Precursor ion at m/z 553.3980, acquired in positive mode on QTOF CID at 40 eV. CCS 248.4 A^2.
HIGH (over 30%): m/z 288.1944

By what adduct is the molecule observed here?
[2M+Na]+
Which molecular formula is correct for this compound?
C16H27NO2
Identify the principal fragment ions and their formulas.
288.1944 C16H27NNaO2+
